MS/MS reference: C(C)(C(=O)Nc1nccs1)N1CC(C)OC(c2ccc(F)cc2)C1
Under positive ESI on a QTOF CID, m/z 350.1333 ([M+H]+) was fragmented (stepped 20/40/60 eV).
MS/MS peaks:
major (> 30 %): 222.130
moderate (5–30 %): 84.082 [C5H10N+] 178.103 [C11H13FN+] 350.134 [C17H21FN3O2S+]
minor (≤ 5 %): 109.046 [C7H6F+] 123.061 [C8H8F+] 136.056 [C8H7FN+] 250.124 [C14H17FNO2+]
CCS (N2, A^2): 185.9
